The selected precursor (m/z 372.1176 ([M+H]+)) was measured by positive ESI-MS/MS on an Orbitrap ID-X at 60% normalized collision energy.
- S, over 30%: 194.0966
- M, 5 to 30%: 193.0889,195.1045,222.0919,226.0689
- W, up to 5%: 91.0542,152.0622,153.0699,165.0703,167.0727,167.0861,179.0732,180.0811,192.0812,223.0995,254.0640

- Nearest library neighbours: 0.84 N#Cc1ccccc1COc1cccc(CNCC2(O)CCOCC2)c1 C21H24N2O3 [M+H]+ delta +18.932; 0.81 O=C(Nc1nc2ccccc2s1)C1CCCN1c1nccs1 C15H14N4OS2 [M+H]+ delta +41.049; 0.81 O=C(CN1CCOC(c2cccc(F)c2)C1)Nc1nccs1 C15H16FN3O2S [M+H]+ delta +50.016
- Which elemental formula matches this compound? C22H17N3OS
- Which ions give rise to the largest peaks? 152.0622 C12H8+
- Assign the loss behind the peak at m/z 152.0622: C10H10N3OS
- Identity: ITX3
- Proposed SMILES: c1(=Cc2cc(C)n(-c3ccccc3)c2C)sc2nc3ccccc3n2c1=O
